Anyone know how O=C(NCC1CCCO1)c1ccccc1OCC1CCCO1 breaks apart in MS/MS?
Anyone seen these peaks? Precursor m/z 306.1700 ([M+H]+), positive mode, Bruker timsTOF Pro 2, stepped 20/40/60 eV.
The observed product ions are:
77.0391 (4), 83.0500 (52), 85.0660 (5), 87.0449 (11), 95.0501 (6), 107.0500 (4), 121.0293 (8), 123.0447 (17), 131.0497 (5), 131.0858 (3), 135.0446 (8), 145.0657 (5), 159.0449 (11), 159.0811 (7), 177.0922 (7), 187.0763 (26), 205.0867 (44), 222.1133 (9), 288.1608 (4), 306.1705 (100)
